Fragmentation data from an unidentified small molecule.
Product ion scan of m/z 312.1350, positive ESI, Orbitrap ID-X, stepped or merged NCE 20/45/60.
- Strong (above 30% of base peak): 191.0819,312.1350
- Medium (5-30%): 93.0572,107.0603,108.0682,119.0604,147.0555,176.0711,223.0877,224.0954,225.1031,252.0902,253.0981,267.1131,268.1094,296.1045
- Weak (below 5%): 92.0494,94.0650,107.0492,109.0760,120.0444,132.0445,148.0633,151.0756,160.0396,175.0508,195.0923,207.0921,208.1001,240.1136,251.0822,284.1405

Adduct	[M+H]+
Neutral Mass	311.1270
Precursor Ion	C17H18N3O3+
Formula	C17H17N3O3
Rdbe	11
Class	Organoheterocyclic compounds / Benzodiazepines
Groups	lactam, methoxy, aniline nitrogen, benzene ring
Smiles	COc1cc2c(cc1OC)C(c1ccc(N)cc1)=NNC(=O)C2
Name	CFM-2
